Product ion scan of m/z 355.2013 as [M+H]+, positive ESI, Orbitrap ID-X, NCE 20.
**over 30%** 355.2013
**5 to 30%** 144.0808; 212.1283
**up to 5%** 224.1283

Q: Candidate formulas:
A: C21H26N2O3 (-0.9 ppm), C13H30N4O5S (+0.9 ppm), C15H27N6O2P (+2.0 ppm), C14H32ClN4O2P (-3.2 ppm), C16H29F3N2OS (-3.5 ppm); 20 CHNOPSFCl formulas within 5 ppm
Q: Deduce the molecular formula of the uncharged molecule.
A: C21H26N2O3
Q: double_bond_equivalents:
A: 10
Q: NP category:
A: Alkaloids; Tryptophan alkaloids
Q: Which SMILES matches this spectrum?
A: COC(=O)C1C(O)CCC2CN3CCc4c([nH]c5ccccc45)C3CC21
Q: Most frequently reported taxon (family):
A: Apocynaceae
